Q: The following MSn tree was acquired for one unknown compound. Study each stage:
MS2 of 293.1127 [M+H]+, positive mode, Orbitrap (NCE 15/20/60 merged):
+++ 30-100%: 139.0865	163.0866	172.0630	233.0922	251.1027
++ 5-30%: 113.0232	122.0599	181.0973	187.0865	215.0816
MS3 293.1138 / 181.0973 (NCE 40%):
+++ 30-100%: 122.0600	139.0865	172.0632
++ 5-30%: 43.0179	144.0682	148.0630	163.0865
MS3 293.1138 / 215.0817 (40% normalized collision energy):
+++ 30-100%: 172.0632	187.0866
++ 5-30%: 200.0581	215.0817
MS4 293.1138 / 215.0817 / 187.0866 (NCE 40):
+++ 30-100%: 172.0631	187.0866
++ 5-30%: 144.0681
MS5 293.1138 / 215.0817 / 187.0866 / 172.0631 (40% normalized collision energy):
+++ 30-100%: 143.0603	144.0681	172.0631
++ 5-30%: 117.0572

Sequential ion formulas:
C14H17N2O5+, minus C5H4O3 gives C9H13N2O2+
C14H17N2O5+, minus C2H6O3 gives C12H11N2O2+, minus CO gives C11H11N2O+, minus CH3 gives C10H8N2O+
Formula: C14H16N2O5. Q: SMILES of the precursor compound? COc1ccc(NC(C)=O)c(NC(=O)C2CC2C(=O)O)c1.
